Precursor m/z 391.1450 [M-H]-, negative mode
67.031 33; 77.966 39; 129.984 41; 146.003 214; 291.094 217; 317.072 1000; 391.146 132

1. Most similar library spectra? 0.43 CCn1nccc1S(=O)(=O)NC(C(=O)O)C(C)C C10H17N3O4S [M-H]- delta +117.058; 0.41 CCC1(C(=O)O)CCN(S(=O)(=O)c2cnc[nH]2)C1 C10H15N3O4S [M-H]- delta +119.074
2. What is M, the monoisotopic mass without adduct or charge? 392.1518
3. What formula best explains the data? C18H24N4O4S
4. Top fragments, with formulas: 317.072 C14H13N4O3S-; 291.094 C13H15N4O2S-; 146.003 C3H4N3O2S-
5. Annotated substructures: sulfonamide, carbamate, benzene ring, pyrazole
6. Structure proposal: CC(C)(C)OC(=O)NCc1ccc2c(c1)CCC2NS(=O)(=O)c1cn[nH]c1
7. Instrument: Bruker timsTOF Pro 2
8. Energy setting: stepped 20/40/60 eV
9. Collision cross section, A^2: 192.2
